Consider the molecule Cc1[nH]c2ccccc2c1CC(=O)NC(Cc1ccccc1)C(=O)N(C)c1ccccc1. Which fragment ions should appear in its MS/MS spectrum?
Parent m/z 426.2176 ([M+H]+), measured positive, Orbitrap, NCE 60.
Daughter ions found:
103.054;0.02
108.081;0.03
120.081;0.54
144.081;1.00
